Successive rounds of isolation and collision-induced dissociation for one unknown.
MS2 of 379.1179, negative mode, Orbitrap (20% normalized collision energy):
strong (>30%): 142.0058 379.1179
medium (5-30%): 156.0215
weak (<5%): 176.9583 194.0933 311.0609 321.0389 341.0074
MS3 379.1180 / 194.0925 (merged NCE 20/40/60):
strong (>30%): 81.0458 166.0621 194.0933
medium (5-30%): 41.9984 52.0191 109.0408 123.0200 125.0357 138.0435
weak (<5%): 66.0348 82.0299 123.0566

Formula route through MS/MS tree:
C17H20ClN4O4-, minus C8H8ClNO2 gives C9H12N3O2-
Q: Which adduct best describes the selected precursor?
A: [M-H]-
Q: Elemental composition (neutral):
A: C17H21ClN4O4
Q: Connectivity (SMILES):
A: COc1ccc(Cl)cc1NC(=O)CN1CCC2(CC1)NC(=O)N(C)C2=O
